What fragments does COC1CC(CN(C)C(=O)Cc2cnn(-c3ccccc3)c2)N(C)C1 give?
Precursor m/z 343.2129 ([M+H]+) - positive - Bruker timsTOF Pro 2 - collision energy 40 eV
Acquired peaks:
strong (>30%): 96.082 [C6H10N+] 128.108 [C7H14NO+]
medium (5-30%): 81.059 [C5H7N+] 94.066 [C6H8N+] 157.077 [C10H9N2+] 185.072 [C11H9N2O+]
weak (<5%): 79.055 [C6H7+] 80.051 [C5H6N+] 82.066 [C5H8N+] 114.092 [C6H12NO+] 159.150 [C8H19N2O+] 216.114 [C12H14N3O+]
CCS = 185.1
